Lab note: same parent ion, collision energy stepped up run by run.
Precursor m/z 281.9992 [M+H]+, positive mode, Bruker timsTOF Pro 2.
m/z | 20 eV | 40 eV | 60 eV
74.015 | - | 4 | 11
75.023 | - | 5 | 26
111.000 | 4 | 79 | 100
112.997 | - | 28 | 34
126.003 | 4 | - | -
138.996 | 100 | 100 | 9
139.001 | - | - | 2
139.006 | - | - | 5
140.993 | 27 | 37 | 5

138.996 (C7H4ClO+) is most intense at low collision energy but is overtaken by 111.000 (C6H4Cl+) at high collision energy.
Fragments	138.996 C7H4ClO+, 111.000 C6H4Cl+, 75.023 C6H3+, 74.015 C6H2+
Formula	C12H8ClNO3S
Smiles	O=C(O)c1csc(NC(=O)c2ccc(Cl)cc2)c1
